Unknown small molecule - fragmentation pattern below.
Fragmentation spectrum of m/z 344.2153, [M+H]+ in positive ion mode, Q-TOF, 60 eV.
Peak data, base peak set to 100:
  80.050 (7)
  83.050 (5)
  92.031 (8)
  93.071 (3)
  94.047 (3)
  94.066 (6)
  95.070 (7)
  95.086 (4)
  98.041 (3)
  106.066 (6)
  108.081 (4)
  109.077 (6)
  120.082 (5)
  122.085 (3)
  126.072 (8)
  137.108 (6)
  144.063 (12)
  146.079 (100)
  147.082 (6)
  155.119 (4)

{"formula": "C17H27F2N3O2", "smiles": "CC1(C)CC(c2noc(CC3CCN(CC(F)F)CC3)n2)CCO1"}
